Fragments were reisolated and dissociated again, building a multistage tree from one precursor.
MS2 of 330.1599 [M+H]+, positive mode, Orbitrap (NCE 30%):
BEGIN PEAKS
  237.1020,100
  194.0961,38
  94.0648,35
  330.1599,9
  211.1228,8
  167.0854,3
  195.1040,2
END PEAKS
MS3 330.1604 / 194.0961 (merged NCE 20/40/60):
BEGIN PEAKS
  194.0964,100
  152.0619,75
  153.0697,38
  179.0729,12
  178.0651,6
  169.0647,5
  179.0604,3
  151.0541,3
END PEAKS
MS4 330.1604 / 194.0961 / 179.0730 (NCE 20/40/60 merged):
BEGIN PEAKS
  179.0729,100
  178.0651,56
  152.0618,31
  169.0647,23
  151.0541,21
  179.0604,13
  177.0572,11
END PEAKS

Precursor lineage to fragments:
C21H20N3O+, minus C7H8N2O gives C14H12N+, minus CH3 gives C13H9N+
Which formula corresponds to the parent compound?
C21H19N3O
In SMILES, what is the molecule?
CC(=NNC(=O)Nc1ccccc1)c1ccc(-c2ccccc2)cc1
